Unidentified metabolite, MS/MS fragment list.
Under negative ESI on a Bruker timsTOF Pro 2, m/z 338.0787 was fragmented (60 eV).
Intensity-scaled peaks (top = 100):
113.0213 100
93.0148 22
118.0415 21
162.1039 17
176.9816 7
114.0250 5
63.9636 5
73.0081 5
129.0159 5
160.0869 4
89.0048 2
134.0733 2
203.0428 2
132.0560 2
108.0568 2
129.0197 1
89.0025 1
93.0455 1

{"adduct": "[M-H]-", "neutral_mass": "339.0853", "precursor_ion": "C15H14F2N3O2S-", "fragments": "162.1039 C9H12N3-, 160.0869 C9H10N3-, 118.0415 C6H4N3-, 113.0213 C6H3F2-, 93.0148 C6H2F-, 73.0081 C6H-, 63.9636 O2S-", "formula": "C15H15F2N3O2S", "rdbe": "9", "groups": "aniline nitrogen, sulfonamide, benzene ring, pyridine, pyrrolidine, aryl fluoride", "smiles": "O=S(=O)(Nc1cccnc1N1CCCC1)c1ccc(F)c(F)c1"}
